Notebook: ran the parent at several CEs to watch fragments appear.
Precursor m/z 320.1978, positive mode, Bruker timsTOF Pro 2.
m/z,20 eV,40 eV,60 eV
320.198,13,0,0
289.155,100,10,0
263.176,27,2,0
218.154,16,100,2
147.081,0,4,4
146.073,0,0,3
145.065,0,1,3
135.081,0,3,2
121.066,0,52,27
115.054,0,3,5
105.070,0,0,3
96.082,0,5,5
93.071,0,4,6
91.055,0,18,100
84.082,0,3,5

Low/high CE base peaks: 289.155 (C16H21N2O3+) / 91.055 (C7H7+).
- Adduct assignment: [M+H]+
- Top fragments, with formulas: 289.155 C16H21N2O3+; 263.176 C15H23N2O2+; 218.154 C14H20NO+; 121.066 C8H9O+; 91.055 C7H7+
- what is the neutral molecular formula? C17H25N3O3
- Give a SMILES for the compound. CNC(=O)NC(=O)CN1CCCC(Cc2ccccc2OC)C1
- Structure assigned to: 1-(2-{3-[(2-methoxyphenyl)methyl]piperidin-1-yl}acetyl)-3-methylurea
